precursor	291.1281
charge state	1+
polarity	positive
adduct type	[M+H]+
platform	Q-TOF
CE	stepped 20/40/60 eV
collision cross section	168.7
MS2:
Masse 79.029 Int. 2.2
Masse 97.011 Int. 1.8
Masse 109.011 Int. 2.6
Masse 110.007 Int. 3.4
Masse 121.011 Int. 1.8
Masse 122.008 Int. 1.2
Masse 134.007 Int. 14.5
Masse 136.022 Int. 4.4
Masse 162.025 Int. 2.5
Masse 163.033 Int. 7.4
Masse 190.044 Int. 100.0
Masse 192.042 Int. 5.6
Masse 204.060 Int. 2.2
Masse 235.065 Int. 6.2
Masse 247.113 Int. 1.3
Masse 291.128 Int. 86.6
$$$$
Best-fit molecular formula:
C14H18N4OS
What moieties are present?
amide; aniline nitrogen; thiophene; pyrimidine
Tentative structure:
CC(C)CN(CC(N)=O)c1cc(-c2cccs2)ncn1
